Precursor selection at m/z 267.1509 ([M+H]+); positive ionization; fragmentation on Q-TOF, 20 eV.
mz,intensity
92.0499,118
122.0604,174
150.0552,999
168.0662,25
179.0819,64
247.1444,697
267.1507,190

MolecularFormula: C14H19FN2O2. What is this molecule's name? 2-(3-fluoro-3-methylpiperidine-1-carbonyl)-3-methoxy-5-methylpyridine. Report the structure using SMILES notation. COc1cc(C)cnc1C(=O)N1CCCC(C)(F)C1.
